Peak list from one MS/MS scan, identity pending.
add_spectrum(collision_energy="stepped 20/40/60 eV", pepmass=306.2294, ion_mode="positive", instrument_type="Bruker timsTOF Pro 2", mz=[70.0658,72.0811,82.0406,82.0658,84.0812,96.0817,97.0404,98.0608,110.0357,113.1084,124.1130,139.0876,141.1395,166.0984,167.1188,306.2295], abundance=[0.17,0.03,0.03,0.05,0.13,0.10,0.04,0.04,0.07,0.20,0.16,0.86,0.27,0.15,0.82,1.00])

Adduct [M+H]+ -> M = 306.2294 - 1.0073 = 305.2221 Da
My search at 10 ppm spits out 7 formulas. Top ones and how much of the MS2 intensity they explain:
C16H27N5O +1.8 ppm, 100%
C13H28FN5O2 -1.9 ppm, 37%
C14H32N3O2P -3.6 ppm, 37%
C13H31N5OS -9.2 ppm, 37%
Looks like C16H27N5O is the answer: fragments fit, +1.8 ppm, RDBE 6.
So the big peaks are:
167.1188 C9H15N2O+, loss of C7H13N3
166.0984 C8H12N3O+, loss of C8H16N2
141.1395 C8H17N2+, loss of C8H11N3O
139.0876 C7H11N2O+, loss of C9H17N3
124.1130 C8H14N+, loss of C8H14N4O
113.1084 C6H13N2+, loss of C10H15N3O
70.0658 C4H8N+, loss of C12H20N4O; pyrrolinium (proline/pyrrolidine immonium)
Substructures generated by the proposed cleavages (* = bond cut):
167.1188 *C(=O)N1CCC(N2CCCC2)C1
166.0984 *C(=O)Nc1cnn(CC(C)C)c1
141.1395 *N1CCC(N2CCCC2)C1
124.1130 *CCC(C*)N1CCCC1
Everything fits N-[1-(2-methylpropyl)-1H-pyrazol-4-yl]-[1,3'-bipyrrolidine]-1'-carboxamide, C16H27N5O, SMILES CC(C)Cn1cc(NC(=O)N2CCC(N3CCCC3)C2)cn1.
